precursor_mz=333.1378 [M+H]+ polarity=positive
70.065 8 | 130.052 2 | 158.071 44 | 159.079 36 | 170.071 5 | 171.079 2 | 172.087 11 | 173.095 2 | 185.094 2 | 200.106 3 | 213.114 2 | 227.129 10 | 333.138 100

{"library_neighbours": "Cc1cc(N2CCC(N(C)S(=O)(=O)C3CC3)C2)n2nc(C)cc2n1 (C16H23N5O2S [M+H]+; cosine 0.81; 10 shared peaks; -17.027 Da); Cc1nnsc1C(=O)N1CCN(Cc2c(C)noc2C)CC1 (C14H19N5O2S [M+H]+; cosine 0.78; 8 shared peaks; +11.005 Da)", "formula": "C16H20N4O2S", "fragments": "227.129 C13H15N4+, 172.087 C10H10N3+, 170.071 C10H8N3+, 159.079 C9H9N3+, 158.071 C9H8N3+, 70.065 C4H8N+", "diagnostic_ions": "70.065 = pyrrolinium (proline/pyrrolidine immonium)", "smiles": "CN(C1CCN(c2ncnc3ccccc23)C1)S(=O)(=O)C1CC1", "instrument": "Orbitrap ID-X", "collision_energy": "NCE 20/45/60 merged"}
